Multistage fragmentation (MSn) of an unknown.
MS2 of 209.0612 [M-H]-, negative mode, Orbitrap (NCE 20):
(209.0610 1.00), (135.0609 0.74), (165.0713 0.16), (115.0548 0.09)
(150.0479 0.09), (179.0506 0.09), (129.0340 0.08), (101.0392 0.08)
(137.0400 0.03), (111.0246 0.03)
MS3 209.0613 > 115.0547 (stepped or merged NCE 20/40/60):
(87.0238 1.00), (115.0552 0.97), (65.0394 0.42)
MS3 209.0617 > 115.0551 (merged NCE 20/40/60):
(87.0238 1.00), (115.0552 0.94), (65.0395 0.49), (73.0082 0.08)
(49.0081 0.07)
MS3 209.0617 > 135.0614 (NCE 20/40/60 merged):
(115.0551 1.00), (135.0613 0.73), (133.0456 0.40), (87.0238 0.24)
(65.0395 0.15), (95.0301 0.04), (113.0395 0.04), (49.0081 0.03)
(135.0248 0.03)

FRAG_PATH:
C11H10FO3- -(C2H3FO3)-> C9H7-
C11H10FO3- -(C2H3FO3)-> C9H7-
C11H10FO3- -(C2H2O3)-> C9H8F-
Q: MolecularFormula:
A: C11H11FO3
Q: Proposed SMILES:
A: COc1cc(C2CC2C(=O)O)ccc1F
